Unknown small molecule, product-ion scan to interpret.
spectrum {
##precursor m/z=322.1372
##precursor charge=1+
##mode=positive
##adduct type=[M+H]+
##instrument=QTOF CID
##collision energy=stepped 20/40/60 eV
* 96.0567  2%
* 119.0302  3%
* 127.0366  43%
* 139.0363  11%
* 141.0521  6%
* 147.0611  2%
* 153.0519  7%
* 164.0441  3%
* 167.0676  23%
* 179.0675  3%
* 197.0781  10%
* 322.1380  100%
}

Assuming [M+H]+, what neutral mass results? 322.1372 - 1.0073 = 321.1299 Da.
Elemental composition C16H17F2N3O2 (+3.2 ppm, RDBE 9), picked from 40 formulas within 10 ppm.
Candidate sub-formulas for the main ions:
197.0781 C11H11F2O+, loss of C5H7N3O
167.0676 C10H9F2+, loss of C6H9N3O2
153.0519 C9H7F2+, loss of C7H11N3O2
141.0521 C8H7F2+, loss of C8H11N3O2
139.0363 C8H5F2+, loss of C8H13N3O2
127.0366 C7H5F2+, loss of C9H13N3O2
Fragment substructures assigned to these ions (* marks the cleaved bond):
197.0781 *C1(c2ccc(F)cc2F)CCOCC1
Structure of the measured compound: 4-(2,4-difluorophenyl)-N-(1-methyl-1H-pyrazol-4-yl)oxane-4-carboxamide, C16H17F2N3O2, Cn1cc(NC(=O)C2(c3ccc(F)cc3F)CCOCC2)cn1.
